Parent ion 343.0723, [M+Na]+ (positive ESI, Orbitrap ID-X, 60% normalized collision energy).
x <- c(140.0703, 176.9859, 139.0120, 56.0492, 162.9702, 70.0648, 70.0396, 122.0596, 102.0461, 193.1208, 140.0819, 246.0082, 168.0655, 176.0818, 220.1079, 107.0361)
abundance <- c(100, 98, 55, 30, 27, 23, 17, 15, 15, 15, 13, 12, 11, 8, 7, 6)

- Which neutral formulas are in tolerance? C15H16N2O4S (0.0 ppm), C14H18ClFO5 (+1.2 ppm), C8H13F5N6S (-3.7 ppm), C10H11F3N6O3 (-4.4 ppm), C17H17ClO4 (+4.8 ppm); 40 CHNOPSFCl formulas within 5 ppm
- Based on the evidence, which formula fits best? C15H16N2O4S
- Assign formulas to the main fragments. 246.0082 C11H6N2O3S+, 102.0461 C8H6+, 56.0492 C3H6N+
- What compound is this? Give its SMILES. C1CN(c2ccc(C)c(NC(=O)c3ccco3)c2)S(=O)(=O)C1
